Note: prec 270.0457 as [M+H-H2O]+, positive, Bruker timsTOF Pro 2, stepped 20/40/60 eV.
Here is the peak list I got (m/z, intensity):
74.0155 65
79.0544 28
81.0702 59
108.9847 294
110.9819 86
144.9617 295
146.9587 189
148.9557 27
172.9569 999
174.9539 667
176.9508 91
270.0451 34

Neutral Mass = 287.0480
Formula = C13H15Cl2NO2
Precursor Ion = C13H14Cl2NO+
Fragments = 172.9569 C7H3Cl2O+; 144.9617 C6H3Cl2+; 108.9847 C6H2Cl+
Smiles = CC(O)(CNC(=O)c1c(Cl)cccc1Cl)C1CC1
Name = 2,6-dichloro-N-(2-cyclopropyl-2-hydroxypropyl)benzamide
